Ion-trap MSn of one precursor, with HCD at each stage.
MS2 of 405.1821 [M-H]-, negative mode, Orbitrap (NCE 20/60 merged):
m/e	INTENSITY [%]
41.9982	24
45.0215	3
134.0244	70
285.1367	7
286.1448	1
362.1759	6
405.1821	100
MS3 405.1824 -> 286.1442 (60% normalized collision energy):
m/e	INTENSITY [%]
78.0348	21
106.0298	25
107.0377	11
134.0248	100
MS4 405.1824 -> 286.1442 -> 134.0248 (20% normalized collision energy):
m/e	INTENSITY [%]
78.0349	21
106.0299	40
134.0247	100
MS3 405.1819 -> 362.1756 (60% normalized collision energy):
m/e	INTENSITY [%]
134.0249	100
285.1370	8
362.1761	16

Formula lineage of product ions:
C24H25N2O4- -(C7H5NO)-> C17H20NO3- -(C10H16O)-> C7H4NO2-
C24H25N2O4- -(CHNO)-> C23H24NO3-
1. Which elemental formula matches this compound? C24H26N2O4
2. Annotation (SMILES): NC(=O)c1cccc(Oc2ccc(NC(=O)C34CC5CC(CC(O)(C5)C3)C4)cc2)c1
